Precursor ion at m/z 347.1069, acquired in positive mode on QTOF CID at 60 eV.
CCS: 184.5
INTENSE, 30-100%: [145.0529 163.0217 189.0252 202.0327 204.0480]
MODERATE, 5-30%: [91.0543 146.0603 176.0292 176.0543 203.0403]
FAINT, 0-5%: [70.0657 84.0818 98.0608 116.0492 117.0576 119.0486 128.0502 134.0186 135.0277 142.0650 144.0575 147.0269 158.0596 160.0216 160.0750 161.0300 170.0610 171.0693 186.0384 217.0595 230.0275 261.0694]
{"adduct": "[M+H]+", "formula": "C17H18N2O4S", "smiles": "CN(C(=O)c1cnc(-c2ccc3c(c2)CCO3)s1)C1COCC1O", "name": "2-(2,3-dihydro-1-benzofuran-5-yl)-N-[(3R,4S)-4-hydroxyoxolan-3-yl]-N-methyl-1,3-thiazole-5-carboxamide"}
